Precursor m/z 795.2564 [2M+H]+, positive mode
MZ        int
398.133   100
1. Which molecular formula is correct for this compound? C18H18F3N3O4
2. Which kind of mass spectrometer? Bruker timsTOF Pro 2
3. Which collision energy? 20 eV
4. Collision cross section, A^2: 257.8
